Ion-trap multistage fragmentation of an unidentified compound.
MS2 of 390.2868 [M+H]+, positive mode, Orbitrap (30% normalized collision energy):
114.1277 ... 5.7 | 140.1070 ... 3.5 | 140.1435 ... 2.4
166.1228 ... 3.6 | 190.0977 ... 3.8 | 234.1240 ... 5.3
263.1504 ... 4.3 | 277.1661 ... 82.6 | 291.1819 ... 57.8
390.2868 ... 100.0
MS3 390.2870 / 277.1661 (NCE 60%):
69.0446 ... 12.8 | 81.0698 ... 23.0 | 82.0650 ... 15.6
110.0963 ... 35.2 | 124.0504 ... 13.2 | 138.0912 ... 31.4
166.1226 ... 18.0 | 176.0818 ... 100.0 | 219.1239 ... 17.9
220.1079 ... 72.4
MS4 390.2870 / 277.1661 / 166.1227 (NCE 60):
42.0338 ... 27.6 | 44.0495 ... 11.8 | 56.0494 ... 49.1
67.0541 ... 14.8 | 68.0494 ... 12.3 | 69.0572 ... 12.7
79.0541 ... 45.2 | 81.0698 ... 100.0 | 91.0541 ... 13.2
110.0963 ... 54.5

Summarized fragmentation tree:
C21H36N5O2+, minus C7H15N gives C14H21N4O2+, minus C4H5N3O gives C10H16NO+
1. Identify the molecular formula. C21H35N5O2
2. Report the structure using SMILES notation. C1CC(CC(=O)NCCCN2CCC(C)CC2)CCN1c1ccnc(OC)n1
3. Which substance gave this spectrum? 2-[1-(2-METHOXYPYRIMIDIN-4-YL)PIPERIDIN-4-YL]-N-[3-(4-METHYLPIPERIDIN-1-YL)PROPYL]ACETAMIDE
